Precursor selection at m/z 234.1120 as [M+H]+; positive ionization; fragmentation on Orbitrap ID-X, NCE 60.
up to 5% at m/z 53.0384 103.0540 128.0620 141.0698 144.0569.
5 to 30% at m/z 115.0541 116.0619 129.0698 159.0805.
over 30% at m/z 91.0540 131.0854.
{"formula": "C13H15NO3", "groups": "carboxylic acid, lactam, benzene ring", "smiles": "CN1CCC(Cc2ccccc2)(C(=O)O)C1=O"}
